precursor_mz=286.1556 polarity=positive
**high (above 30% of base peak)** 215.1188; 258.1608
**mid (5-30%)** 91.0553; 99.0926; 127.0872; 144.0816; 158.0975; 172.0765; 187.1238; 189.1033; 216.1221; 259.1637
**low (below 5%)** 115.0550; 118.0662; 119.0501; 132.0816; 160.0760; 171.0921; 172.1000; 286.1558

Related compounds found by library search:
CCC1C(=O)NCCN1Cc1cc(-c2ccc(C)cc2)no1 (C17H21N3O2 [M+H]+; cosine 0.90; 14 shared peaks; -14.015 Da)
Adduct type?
[M+H]+
Q: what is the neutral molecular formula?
C16H19N3O2
Which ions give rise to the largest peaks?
258.1608 C15H20N3O+, 215.1188 C13H15N2O+, 172.0765 C11H10NO+, 99.0926 C5H11N2+, 91.0553 C7H7+
Annotation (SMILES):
Cc1ccc(-c2cc(CN3CCNC(=O)C3C)on2)cc1
Which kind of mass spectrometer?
Bruker timsTOF Pro 2
Which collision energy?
stepped 20/40/60 eV
Collision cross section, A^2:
176.5
